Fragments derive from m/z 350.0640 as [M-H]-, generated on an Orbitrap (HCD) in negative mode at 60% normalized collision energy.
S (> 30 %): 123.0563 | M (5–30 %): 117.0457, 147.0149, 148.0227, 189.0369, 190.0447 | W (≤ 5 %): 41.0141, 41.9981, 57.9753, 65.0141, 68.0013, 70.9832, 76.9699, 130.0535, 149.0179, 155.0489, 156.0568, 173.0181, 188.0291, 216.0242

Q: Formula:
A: C15H17N3O3S2
Q: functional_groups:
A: amide, aniline nitrogen, sulfonamide, benzene ring, thiazole
Q: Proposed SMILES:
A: C=CCCC(=O)Nc1nc(-c2ccc(NS(C)(=O)=O)cc2)cs1
